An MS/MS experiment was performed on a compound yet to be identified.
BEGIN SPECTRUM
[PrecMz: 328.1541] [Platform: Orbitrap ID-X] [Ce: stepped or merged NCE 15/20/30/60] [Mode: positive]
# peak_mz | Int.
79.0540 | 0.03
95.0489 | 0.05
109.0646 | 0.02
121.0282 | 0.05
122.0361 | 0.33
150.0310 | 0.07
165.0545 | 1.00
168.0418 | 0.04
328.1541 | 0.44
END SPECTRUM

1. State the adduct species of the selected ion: [M+H]+
2. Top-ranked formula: C19H21NO4
3. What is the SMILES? COc1cccc(C(=O)NCC2Cc3ccccc3CO2)c1OC
